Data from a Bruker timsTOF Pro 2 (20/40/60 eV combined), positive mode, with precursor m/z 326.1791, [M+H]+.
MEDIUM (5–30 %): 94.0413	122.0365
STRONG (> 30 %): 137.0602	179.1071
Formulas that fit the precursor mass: C14H28FNO4S (-1.5 ppm), C17H27NO3S (+2.0 ppm), C11H28N5O2PS (+5.2 ppm), C10H24FN7O2S (+6.8 ppm), C14H29Cl2N3O (+9.4 ppm); 26 CHNOPSFCl formulas within 10 ppm. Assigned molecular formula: C17H27NO3S. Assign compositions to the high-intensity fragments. 179.1071 C11H15O2+, 137.0602 C8H9O2+, 122.0365 C7H6O2+. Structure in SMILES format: CCCOc1cc(CN2CCS(=O)C(C)C2C)ccc1OC.
